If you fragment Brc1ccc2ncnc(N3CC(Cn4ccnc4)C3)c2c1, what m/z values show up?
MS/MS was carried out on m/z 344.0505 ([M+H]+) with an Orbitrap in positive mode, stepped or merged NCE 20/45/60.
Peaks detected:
msms = [(67.0539, 2), (70.0649, 2, "C4H8N+"), (81.0444, 10, "C4H5N2+"), (94.0649, 6, "C6H8N+"), (106.0523, 7, "C6H6N2+"), (107.0602, 7, "C6H7N2+"), (109.0758, 10, "C6H9N2+"), (119.0602, 7, "C7H7N2+"), (121.0759, 37, "C7H9N2+"), (157.0632, 6, "C9H7N3+"), (206.9553, 5, "C8H4BrN2+"), (208.9710, 2, "C8H6BrN2+"), (223.9820, 10, "C8H7BrN3+"), (235.9819, 15, "C9H7BrN3+"), (261.9976, 4, "C11H9BrN3+"), (276.0134, 5, "C12H11BrN3+"), (327.0241, 10, "C15H12BrN4+"), (344.0502, 100, "C15H15BrN5+")]
